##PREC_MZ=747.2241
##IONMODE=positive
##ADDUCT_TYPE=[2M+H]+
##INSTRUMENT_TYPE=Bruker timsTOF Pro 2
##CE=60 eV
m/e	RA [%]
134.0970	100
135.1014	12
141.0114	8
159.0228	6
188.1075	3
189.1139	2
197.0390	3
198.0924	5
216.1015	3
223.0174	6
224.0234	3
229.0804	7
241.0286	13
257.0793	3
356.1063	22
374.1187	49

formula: C18H19N3O4S
name: 2-({[1-(2,3-dimethylphenyl)-5-oxopyrrolidin-3-yl]formamido}methyl)-1,3-thiazole-4-carboxylic acid
smiles: Cc1cccc(N2CC(C(=O)NCc3nc(C(=O)O)cs3)CC2=O)c1C
